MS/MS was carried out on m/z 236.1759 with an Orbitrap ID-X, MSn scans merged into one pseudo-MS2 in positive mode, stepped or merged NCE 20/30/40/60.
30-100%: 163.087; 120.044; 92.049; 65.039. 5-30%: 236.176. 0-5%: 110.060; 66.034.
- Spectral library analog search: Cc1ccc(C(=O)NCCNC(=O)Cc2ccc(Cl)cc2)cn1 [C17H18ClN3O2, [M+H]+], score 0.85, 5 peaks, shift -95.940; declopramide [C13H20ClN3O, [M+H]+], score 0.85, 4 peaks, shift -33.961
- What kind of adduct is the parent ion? [M+H]+
- Formulas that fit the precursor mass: C13H21N3O (+0.7 ppm), C10H22FN3O2 (-4.2 ppm)
- What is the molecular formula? C13H21N3O
- What's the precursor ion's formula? C13H22N3O+
- Note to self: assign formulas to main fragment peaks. 163.087 C9H11N2O+; 120.044 C7H6NO+; 110.060 C6H8NO+; 92.049 C6H6N+; 65.039 C5H5+
- What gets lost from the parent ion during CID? C4H11N (diethylamine) to 163.087
- Identify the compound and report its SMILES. CCN(CC)CCNC(=O)c1ccc(N)cc1
- What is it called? Procainamide
